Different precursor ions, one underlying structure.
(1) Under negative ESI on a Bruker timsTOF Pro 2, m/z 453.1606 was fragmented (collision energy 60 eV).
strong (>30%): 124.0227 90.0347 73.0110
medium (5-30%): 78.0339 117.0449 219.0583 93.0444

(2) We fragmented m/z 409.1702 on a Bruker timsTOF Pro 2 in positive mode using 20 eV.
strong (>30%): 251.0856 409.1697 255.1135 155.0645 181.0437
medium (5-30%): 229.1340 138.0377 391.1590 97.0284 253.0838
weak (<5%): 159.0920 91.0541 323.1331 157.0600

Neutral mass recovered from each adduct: 408.1624 from 453.1606 as [M+HCOO]-; 408.1629 from 409.1702 as [M+H]+.
Q: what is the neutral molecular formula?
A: C22H24N4O2S
Q: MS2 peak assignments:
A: from the [M+HCOO]- precursor, 219.0583 C11H11N2OS-; 124.0227 C6H6NS-; 117.0449 C7H5N2-; 90.0347 C6H4N-; 78.0339 C5H4N-
Q: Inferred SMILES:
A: O=C(NCc1nc(C2CC2)cs1)C1CCOC1c1cnn(Cc2ccccc2)c1
Q: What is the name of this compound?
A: (2S,3S)-2-(1-benzyl-1H-pyrazol-4-yl)-N-[(4-cyclopropyl-1,3-thiazol-2-yl)methyl]oxolane-3-carboxamide
